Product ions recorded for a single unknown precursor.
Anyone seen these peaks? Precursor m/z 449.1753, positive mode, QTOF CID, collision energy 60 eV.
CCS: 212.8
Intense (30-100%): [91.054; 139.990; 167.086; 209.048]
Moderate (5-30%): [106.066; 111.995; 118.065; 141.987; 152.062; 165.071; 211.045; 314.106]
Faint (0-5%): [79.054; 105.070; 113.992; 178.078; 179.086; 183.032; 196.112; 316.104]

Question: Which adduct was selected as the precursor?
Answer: [M+H]+
Question: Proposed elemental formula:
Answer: C25H25ClN4O2
Question: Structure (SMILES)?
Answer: C(=O)(c1ccncc1Cl)N1CCN(C(C(=O)NCc2ccccc2)c2ccccc2)CC1
